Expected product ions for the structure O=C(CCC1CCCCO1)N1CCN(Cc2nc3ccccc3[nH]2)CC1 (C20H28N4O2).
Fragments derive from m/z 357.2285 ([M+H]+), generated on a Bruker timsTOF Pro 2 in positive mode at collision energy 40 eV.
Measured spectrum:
79.055:6 81.071:38 85.029:15 87.092:20 95.086:41 97.065:30 99.092:100 101.108:25 123.081:49 131.061:59 141.092:79 184.134:5 217.146:44 227.176:16 239.176:49
CCS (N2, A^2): 182.6
